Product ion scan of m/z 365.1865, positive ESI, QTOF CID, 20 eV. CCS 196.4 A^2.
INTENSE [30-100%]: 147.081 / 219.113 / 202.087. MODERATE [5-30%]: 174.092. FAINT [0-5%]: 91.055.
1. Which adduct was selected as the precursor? [M+H]+
2. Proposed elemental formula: C22H24N2O3
3. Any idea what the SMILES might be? O=C(Cc1ccc(NC(=O)C2CC2)cc1)NC1CCCOc2ccccc21
